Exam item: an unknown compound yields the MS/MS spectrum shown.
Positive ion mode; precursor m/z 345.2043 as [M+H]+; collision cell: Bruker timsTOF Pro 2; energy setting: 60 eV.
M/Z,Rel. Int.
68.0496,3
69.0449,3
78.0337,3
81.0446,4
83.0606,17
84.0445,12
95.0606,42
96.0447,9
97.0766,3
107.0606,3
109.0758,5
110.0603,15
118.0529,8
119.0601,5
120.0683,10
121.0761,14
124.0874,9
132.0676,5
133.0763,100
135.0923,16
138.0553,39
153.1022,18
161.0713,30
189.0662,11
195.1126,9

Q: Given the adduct [M+H]+, what is the neutral mass? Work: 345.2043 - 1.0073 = 344.1970 Da.
10 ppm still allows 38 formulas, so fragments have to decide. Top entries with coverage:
C14H25FN6O3 -0.6 ppm, 90%
C17H24N6O2 +2.8 ppm, 100%
C12H25ClN10 +5.2 ppm, 91%
Note: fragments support C17H24N6O2 best. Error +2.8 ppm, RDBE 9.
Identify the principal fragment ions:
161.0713 C9H9N2O+, loss of C8H16N4O
153.1022 C8H13N2O+, loss of C9H12N4O
138.0553 C7H8NO2+, loss of C10H17N5
135.0923 C8H11N2+, loss of C9H14N4O2
133.0763 C8H9N2+, loss of C9H16N4O2
121.0761 C7H9N2+, loss of C10H16N4O2
110.0603 C6H8NO+, loss of C11H17N5O
95.0606 C5H7N2+, loss of C12H18N4O2
83.0606 C4H7N2+, loss of C13H18N4O2
Matched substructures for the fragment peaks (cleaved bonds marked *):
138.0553 *C(=O)C1CCC(=O)N(C)C1*
110.0603 *C1CCC(=O)N(C)C1*
95.0606 *CCn1cccn1
Correct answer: c1cn(C)c(C2C(C(=O)N(C)CCn3cccn3)CCC(=O)N2C)n1 with formula C17H24N6O2
